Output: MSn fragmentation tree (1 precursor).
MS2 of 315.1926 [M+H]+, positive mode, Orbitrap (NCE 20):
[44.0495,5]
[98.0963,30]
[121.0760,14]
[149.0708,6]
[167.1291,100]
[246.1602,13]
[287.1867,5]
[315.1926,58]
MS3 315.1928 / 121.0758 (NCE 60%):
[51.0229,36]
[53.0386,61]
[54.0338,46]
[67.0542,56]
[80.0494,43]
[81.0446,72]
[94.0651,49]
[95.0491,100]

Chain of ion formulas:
C16H23N6O+, minus C9H14N4O gives C7H9N2+
FORMULA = C16H22N6O
SMILES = O=C(C1CCc2cn[nH]c2C1)N1CCCC(Cn2ccnn2)C1
